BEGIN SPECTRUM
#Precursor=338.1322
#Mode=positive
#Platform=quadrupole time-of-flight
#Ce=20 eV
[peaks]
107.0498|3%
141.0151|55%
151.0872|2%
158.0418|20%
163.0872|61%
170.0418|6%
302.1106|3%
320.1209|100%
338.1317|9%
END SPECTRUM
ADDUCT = [M+H]+
FORMULA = C16H17F2N3O3
SMILES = Cc1noc(C2CC(O)C(CNC(=O)c3ccc(F)cc3F)C2)n1
